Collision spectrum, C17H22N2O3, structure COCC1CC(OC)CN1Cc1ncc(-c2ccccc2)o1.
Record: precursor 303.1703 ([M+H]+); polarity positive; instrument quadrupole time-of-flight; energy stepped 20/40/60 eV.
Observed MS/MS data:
77.040/48
86.061/36
94.066/69
96.082/36
97.066/22
103.055/415
105.035/44
126.092/33
158.061/450
158.119/999
303.171/418
Ion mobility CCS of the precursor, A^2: 174.4
